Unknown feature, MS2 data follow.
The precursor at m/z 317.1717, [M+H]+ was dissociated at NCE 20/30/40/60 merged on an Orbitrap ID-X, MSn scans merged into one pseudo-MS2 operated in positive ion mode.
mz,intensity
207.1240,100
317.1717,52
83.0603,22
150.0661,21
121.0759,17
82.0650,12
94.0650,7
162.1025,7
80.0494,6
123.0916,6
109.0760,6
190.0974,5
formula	C15H20N6O2
smiles	C1(NC(=O)c2nc(C3CC3)no2)CN(C)CC1c1cncn1C
